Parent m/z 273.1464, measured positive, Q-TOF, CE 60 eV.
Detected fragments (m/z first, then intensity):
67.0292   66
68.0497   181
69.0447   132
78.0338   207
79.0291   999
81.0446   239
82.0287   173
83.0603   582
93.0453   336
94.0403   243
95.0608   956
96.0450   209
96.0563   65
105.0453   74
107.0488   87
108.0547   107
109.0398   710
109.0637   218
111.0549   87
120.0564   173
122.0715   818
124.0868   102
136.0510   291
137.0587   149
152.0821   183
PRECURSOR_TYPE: [M+H]+
What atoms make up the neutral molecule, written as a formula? C13H16N6O
Candidate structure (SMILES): COc1ccnc(N2CCN(c3cnccn3)CC2)n1
